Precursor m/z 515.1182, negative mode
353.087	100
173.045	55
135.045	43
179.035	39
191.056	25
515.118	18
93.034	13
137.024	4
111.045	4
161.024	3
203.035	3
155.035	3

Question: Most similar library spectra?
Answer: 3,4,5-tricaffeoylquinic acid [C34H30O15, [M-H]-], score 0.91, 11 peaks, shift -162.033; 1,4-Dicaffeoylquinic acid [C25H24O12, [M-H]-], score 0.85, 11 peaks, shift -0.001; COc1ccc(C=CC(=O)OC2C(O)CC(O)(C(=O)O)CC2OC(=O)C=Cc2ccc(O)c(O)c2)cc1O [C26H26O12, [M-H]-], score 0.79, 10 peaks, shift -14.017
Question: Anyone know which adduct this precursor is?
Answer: [M-H]-
Question: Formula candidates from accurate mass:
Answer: C14H25F5N6O5S2 (+1.3 ppm), C18H29FN2O10S2 (+1.4 ppm), C25H24O12 (-2.5 ppm); 286 CHNOPSFCl formulas within 5 ppm
Question: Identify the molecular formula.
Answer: C25H24O12
Question: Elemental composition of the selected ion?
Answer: C25H23O12-
Question: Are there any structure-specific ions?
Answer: 191.056 = quinate, 179.035 = caffeate
Question: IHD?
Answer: 14
Question: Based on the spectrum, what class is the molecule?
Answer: Alcohols and polyols
Question: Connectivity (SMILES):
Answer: O=C(C=Cc1ccc(O)c(O)c1)OC1CC(O)(C(=O)O)CC(O)C1OC(=O)C=Cc1ccc(O)c(O)c1
Question: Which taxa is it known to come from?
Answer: Ipomoea batatas, Cynara cardunculus, Coffea canephora, among others
Question: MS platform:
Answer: Orbitrap ID-X
Question: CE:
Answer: stepped or merged NCE 20/30/60
